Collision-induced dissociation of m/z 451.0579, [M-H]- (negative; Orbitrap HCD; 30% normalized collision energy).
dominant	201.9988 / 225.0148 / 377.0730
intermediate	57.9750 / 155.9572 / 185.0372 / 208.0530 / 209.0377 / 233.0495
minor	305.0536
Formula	C18H20N4O4S3
Smiles	CCOC(=O)Cc1csc(NC(=O)CSc2nc3sc(C)c(C)c3c(=O)n2C)n1
